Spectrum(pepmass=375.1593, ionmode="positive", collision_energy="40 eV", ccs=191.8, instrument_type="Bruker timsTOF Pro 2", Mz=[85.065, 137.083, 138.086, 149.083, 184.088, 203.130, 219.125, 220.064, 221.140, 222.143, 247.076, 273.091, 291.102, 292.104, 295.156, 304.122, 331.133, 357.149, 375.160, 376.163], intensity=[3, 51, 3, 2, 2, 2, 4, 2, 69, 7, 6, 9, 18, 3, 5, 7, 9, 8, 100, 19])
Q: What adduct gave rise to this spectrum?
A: [M+H]+
Q: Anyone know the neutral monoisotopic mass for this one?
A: 374.1510
Q: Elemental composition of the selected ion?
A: C19H24ClN4O2+
Q: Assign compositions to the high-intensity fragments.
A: 291.102 C14H16ClN4O+, 221.140 C11H17N4O+, 137.083 C6H9N4+
Q: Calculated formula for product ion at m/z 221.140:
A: C11H17N4O+
Q: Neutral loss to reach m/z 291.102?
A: C5H8O
Q: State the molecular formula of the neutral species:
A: C19H23ClN4O2
Q: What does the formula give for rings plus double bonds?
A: 10
Q: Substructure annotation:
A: aniline nitrogen; benzene ring; morpholine; pyrimidine; aryl chloride
Q: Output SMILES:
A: Clc1ccccc1C1CN(c2nccc(NC3CCCOC3)n2)CCO1
